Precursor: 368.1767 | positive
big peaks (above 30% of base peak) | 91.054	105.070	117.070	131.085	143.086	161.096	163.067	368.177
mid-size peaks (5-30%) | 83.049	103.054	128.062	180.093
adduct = [M+H]+
formula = C21H22FN3O2
fragments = 163.067 C9H8FN2+, 131.085 C10H11+, 91.054 C7H7+
groups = amide, benzene ring, imidazole, aryl fluoride
smiles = Cn1c(CNC(=O)C2(c3ccccc3)CCOCC2)nc2cc(F)ccc21
instrument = Orbitrap ID-X
collision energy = merged NCE 20/45/60
